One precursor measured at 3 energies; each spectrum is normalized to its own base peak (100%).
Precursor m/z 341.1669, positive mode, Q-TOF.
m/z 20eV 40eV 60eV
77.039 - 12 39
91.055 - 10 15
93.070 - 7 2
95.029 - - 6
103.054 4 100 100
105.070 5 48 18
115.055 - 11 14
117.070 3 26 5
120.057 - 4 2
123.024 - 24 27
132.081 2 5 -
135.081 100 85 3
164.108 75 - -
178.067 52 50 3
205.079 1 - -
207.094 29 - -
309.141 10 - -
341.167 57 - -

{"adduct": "[M+H]+", "fragments": "309.141 C19H18FN2O+, 207.094 C11H12FN2O+, 178.067 C10H9FNO+, 117.070 C9H9+, 115.055 C9H7+, 105.070 C8H9+, 103.054 C8H7+, 91.055 C7H7+", "formula": "C20H21FN2O2", "smiles": "COCC(NCCc1coc(-c2ccc(F)cc2)n1)c1ccccc1"}
